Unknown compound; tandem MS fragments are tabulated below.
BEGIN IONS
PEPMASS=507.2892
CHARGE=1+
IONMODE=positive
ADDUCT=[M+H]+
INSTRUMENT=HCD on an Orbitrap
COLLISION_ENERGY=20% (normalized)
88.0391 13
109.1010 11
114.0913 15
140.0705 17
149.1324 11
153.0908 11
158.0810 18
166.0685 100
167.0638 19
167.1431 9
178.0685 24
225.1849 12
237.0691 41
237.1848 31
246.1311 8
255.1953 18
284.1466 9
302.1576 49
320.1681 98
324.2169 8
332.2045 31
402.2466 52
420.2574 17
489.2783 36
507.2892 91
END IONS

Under [M+H]+, neutral M equals 507.2892 - 1.0073 = 506.2819 Da.
For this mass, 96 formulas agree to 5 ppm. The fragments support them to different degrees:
C16H38F3N10O3P +0.2 ppm, 82%
C25H36F2N6O3 +0.5 ppm, 67%
C27H42N2O5S +0.9 ppm, 100%
C19H38N8O8 +1.3 ppm, 100%
On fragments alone C27H42N2O5S and C19H38N8O8 are a draw. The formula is C27H42N2O5S (+0.9 ppm, RDBE 8).
Can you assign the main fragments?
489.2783 C27H41N2O4S+, loss of water (H2O)
324.2169 C18H30NO4+, loss of C9H13NOS
Answer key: Ixabepilone (C27H42N2O5S); SMILES CC(=Cc1csc(C)n1)C1CC2OC2(C)CCCC(C)C(O)C(C)C(=O)C(C)(C)C(O)CC(=O)N1
Q: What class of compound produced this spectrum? Phenylpropanoids and polyketides > Macrolides and analogues > Epothilones and analogues
